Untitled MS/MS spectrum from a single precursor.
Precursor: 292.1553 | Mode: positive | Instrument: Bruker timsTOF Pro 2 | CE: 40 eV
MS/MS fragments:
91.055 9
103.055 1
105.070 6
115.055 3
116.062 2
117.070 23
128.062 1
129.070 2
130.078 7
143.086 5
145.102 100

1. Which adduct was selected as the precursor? [M+H]+
2. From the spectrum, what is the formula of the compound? C16H21NO4
3. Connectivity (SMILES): C1c2ccccc2CCC1(C)C(=O)NC(CO)C(=O)OC
